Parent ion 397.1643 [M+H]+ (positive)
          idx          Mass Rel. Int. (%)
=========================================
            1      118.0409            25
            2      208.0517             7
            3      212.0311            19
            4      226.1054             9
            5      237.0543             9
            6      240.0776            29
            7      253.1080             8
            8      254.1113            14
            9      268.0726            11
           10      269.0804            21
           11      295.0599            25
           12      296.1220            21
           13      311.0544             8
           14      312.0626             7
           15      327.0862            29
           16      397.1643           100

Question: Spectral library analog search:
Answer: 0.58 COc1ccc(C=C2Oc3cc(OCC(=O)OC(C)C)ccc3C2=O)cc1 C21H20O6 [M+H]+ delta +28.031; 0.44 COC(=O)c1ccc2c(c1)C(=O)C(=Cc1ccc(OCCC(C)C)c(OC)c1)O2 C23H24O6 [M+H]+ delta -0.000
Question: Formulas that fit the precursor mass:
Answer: C19H28F4S2 (+0.4 ppm), C23H24O6 (-0.7 ppm), C18H25ClN4O4 (+1.5 ppm), C10H23F3N6O7 (-2.5 ppm), C19H26ClFN4S (+4.9 ppm); 63 CHNOPSFCl formulas within 5 ppm
Question: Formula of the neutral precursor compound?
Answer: C23H24O6
Question: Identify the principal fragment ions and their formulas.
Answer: 327.0862 C18H15O6+, 311.0544 C17H11O6+, 295.0599 C17H11O5+, 269.0804 C16H13O4+, 268.0726 C16H12O4+, 240.0776 C15H12O3+, 237.0543 C15H9O3+, 118.0409 C8H6O+
Question: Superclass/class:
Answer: Phenylpropanoids and polyketides > Isoflavonoids > Isoflav-2-enes
Question: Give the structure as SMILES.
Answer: c1cc2c(=O)c(-c3ccccc3OC)coc2cc1OCC(=O)OCCCCC
Question: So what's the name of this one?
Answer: pentyl {[3-(2-methoxyphenyl)-4-oxo-4H-chromen-7-yl]oxy}acetate
Question: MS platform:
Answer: Orbitrap ID-X, MSn scans merged into one pseudo-MS2
Question: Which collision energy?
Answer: merged NCE 15/20/40/45/60
